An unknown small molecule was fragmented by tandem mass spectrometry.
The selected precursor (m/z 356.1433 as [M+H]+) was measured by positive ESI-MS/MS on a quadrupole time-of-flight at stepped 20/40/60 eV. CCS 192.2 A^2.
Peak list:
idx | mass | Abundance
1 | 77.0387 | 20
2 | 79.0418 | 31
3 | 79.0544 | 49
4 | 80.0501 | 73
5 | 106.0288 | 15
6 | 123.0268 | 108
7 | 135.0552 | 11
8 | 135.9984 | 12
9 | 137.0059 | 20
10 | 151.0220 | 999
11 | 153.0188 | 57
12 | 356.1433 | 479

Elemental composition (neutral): C19H21N3O2S
Elucidated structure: CSc1ccc(C(=O)N2CCCN(C(=O)c3ccncc3)CC2)cc1
